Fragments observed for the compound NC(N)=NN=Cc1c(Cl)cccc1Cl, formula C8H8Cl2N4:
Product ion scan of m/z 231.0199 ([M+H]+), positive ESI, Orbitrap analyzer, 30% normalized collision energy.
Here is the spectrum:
43.029, 16%
58.040, 12%
59.048, 7%
60.056, 7%
85.051, 19%
164.001, 2%
171.972, 92%
172.980, 8%
186.983, 3%
188.998, 12%
213.993, 100%
231.020, 44%
